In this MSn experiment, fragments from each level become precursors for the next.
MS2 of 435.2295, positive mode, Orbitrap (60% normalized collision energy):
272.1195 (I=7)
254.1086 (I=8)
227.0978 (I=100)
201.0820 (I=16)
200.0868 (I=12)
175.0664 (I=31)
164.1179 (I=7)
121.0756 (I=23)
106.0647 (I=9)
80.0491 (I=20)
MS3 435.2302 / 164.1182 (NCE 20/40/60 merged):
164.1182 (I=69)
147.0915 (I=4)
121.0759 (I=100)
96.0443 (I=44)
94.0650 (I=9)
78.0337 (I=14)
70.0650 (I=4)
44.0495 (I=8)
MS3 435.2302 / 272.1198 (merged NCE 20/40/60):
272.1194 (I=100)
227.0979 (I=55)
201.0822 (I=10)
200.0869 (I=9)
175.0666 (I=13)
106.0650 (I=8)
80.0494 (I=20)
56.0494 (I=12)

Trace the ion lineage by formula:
C24H28FN6O+, minus C15H14FN3O gives C9H14N3+
C24H28FN6O+, minus C9H13N3 gives C15H15FN3O+
Ion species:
[M+H]+
Which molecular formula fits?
C24H27FN6O
State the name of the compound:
1-[1-(3-FLUOROPHENYL)-5-(PIPERIDIN-4-YL)-1H-PYRAZOLE-4-CARBONYL]-4-(PYRIDIN-2-YL)PIPERAZINE
Give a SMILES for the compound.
O=C(c1cnn(-c2cccc(F)c2)c1C1CCNCC1)N1CCN(c2ccccn2)CC1
